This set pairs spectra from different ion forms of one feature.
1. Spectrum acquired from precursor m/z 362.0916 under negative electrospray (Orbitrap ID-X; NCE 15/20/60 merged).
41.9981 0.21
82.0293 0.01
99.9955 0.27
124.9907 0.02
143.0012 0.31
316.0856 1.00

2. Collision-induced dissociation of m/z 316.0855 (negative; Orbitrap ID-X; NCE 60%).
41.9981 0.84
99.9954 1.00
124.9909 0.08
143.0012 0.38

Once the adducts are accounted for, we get 317.0934 from 362.0916 as [M+HCOO]-; 317.0928 from 316.0855 as [M-H]-.
1. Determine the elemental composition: C16H16ClN3O2
2. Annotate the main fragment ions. from the [M+HCOO]- precursor, 316.0856 C16H15ClN3O2-, 143.0012 C5H4ClN2O-, 99.9955 C4H3ClN-, 41.9981 CNO-
3. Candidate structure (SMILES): O=C1CCC(NC(=O)c2cc(Cl)c[nH]2)C(c2ccccc2)N1
